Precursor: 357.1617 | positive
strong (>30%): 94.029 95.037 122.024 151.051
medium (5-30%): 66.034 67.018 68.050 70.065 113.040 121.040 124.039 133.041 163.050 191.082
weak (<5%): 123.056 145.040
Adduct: [M+H]+
Formula: C20H21FN2O3
Diagnostic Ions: 70.065 = pyrrolinium (proline/pyrrolidine immonium)
Smiles: O=C(c1ccnc(OC2CCC2)c1)N1CCC(Oc2cccc(F)c2)C1
Instrument: Bruker timsTOF Pro 2
Collision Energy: 60 eV
Ccs: 185.2
